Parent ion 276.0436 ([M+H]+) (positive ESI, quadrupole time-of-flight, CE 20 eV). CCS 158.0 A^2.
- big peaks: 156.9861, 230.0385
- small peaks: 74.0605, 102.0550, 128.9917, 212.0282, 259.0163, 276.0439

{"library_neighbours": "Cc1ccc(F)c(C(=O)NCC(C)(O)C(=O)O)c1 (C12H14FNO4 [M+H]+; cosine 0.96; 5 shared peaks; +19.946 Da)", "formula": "C11H11ClFNO4", "fragments": "230.0385 C10H10ClFNO2+, 156.9861 C7H3ClFO+", "groups": "carboxylic acid; amide; alcohol; benzene ring; aryl fluoride; aryl chloride", "smiles": "C(NC(=O)c1ccc(F)c(Cl)c1)C(C)(O)C(=O)O"}
